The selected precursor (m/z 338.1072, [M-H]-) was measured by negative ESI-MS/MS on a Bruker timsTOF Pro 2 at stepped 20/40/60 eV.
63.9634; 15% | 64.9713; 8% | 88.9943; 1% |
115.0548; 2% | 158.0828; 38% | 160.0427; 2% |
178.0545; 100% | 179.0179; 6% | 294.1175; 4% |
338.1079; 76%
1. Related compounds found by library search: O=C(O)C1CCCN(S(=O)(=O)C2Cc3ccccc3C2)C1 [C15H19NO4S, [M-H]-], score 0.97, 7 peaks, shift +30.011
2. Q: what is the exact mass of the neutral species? 339.1140
3. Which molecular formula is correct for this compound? C16H21NO5S
4. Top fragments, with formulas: 294.1175 C15H20NO3S-, 179.0179 C9H7O2S-, 178.0545 C6H12NO3S-, 158.0828 C7H12NO3-, 64.9713 HO2S-, 63.9634 O2S-
5. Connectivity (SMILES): COC1(C(=O)O)CCCN(S(=O)(=O)C2Cc3ccccc3C2)C1
